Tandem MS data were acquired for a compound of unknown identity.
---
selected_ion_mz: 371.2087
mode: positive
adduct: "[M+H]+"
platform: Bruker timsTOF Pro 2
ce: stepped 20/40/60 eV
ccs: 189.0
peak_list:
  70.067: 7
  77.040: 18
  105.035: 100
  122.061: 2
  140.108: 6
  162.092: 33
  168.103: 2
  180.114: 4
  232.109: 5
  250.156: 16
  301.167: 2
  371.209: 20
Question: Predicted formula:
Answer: C20H26N4O3
Question: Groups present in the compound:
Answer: amide, benzene ring, pyrrolidine
Question: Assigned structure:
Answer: CC(C)C(=O)N1CCCC1c1nc(C(C)(C)NC(=O)c2ccccc2)no1
